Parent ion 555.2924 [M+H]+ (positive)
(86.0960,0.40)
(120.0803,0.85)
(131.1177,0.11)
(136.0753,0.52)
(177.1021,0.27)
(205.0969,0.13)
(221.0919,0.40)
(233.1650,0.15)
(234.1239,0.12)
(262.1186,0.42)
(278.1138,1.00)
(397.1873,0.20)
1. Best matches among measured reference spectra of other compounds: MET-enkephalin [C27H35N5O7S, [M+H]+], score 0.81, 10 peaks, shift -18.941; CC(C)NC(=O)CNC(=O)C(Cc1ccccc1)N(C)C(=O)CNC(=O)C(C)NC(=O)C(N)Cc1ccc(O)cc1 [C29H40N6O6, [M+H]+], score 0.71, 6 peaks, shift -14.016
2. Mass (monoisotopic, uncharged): 554.2853
3. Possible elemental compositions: C25H48Cl2F4N2S (0.0 ppm), C28H38N6O6 (-0.3 ppm), C16H42N8O13 (-3.6 ppm), C22H42ClF2N8O2P (+4.7 ppm); 161 CHNOPSFCl formulas within 5 ppm
4. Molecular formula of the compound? C28H38N6O6
5. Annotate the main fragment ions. 397.1873 C21H25N4O4+, 278.1138 C13H16N3O4+, 262.1186 C13H16N3O3+, 221.0919 C11H13N2O3+, 177.1021 C10H13N2O+, 136.0753 C8H10NO+, 120.0803 C8H10N+, 86.0960 C5H12N+
6. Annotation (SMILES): CC(C)CC(NC(=O)C(Cc1ccccc1)NC(=O)CNC(=O)CNC(=O)C(N)Cc1ccc(O)cc1)C(N)=O
7. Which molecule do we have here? Leu-Enkephalin amide
8. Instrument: Orbitrap ID-X
9. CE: NCE 30
